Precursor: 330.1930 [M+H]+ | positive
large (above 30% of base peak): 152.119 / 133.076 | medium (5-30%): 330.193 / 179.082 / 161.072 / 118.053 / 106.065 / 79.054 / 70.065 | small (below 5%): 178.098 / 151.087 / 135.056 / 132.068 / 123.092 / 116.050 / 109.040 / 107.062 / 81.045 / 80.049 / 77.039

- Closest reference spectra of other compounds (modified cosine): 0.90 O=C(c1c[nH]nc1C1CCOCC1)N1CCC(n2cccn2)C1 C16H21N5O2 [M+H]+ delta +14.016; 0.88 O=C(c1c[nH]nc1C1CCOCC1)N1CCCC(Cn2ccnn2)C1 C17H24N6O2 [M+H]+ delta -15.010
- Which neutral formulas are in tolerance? C17H23N5O2 (+1.7 ppm), C14H27N5O2S (-8.6 ppm), C17H28FNO2S (+9.9 ppm); 26 CHNOPSFCl formulas within 10 ppm
- Empirical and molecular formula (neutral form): C17H23N5O2
- Diagnostic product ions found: 70.065 = pyrrolinium (proline/pyrrolidine immonium)
- How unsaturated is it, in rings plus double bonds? 9
- Annotated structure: [nH]1cc(C(=O)N2CCC(n3cc(C)cn3)C2)c(C2CCOCC2)n1
- Which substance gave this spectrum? 4-methyl-1-{1-[3-(oxan-4-yl)-1H-pyrazole-4-carbonyl]pyrrolidin-3-yl}-1H-pyrazole
- Instrument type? Bruker timsTOF Pro 2
- Energy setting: stepped 20/40/60 eV
- Collision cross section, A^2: 175.3
